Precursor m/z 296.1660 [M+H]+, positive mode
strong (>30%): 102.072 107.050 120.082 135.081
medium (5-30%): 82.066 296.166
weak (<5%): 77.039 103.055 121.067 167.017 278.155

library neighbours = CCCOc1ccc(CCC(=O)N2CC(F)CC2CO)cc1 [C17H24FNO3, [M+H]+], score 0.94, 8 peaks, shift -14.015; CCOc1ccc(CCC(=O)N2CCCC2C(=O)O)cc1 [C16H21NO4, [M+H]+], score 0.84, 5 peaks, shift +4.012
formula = C16H22FNO3
groups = amide; alcohol; benzene ring; pyrrolidine
smiles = CCOc1ccc(CCC(=O)N2CC(F)CC2CO)cc1
instrument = Bruker timsTOF Pro 2
collision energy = 20/40/60 eV combined
ccs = 165.5
